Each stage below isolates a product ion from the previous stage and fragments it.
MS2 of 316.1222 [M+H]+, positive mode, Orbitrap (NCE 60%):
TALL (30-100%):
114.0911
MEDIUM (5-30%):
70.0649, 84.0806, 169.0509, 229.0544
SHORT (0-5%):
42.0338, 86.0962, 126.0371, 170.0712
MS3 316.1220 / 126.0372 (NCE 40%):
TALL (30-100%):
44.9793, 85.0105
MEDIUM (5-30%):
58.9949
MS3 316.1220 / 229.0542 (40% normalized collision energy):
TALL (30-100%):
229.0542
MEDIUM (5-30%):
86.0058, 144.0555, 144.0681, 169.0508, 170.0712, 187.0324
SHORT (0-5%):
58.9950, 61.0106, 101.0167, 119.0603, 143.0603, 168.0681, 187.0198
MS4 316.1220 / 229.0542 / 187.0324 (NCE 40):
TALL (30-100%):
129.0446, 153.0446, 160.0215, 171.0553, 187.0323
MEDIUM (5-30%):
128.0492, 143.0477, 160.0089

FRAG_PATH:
C15H18N5OS+, minus C9H10N4O gives C6H8NS+
C15H18N5OS+, minus C4H9NO gives C11H9N4S+, minus CH2N2 gives C10H7N2S+
{"formula": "C15H17N5OS", "smiles": "c1ccc2c(c1)[nH]c1nc(SCCN3CCOCC3)nnc12"}
